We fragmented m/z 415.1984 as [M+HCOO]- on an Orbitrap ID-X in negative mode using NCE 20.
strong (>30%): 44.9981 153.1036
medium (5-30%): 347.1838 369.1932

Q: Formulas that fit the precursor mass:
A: C20H26N4O3 (-0.8 ppm), C17H30ClF3N2O (+0.9 ppm), C14H27N8O2P (+2.0 ppm), C17H35FO3S2 (-2.6 ppm), C13H23FN10O2 (+3.4 ppm); 26 CHNOPSFCl formulas within 5 ppm
Q: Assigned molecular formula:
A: C20H26N4O3
Q: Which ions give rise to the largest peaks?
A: 369.1932 C20H25N4O3-, 153.1036 C8H13N2O-
Q: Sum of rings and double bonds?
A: 10
Q: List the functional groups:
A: amide; lactam; urea; benzene ring; pyrrolidine
Q: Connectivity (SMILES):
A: O=C(NC1CC1)C1CCCN1C(=O)NCc1ccc(N2CCCC2=O)cc1
